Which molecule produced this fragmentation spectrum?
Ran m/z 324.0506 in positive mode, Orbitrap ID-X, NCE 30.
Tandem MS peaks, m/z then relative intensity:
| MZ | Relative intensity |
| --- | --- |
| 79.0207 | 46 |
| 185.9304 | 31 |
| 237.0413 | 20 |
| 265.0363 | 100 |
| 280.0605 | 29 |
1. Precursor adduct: [M+H-H2O]+
2. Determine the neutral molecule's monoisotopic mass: 341.0536
3. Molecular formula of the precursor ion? C17H10NO6+
4. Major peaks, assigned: 280.0605 C16H10NO4+; 265.0363 C15H7NO4+
5. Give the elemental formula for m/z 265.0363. C15H7NO4+
6. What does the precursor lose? CO2 (carbon dioxide) to 280.0605
7. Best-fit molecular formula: C17H11NO7
8. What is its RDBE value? 13
9. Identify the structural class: Aristolochic acids and derivatives
10. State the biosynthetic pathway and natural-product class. Alkaloids / Tyrosine alkaloids
11. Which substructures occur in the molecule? carboxylic acid; methoxy; nitro; benzene ring
12. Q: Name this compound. Aristolochic acid
13. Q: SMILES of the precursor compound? COc1cccc2c1cc([N+](=O)[O-])c1c(C(=O)O)cc3c(c12)OCO3
14. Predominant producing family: Aristolochiaceae
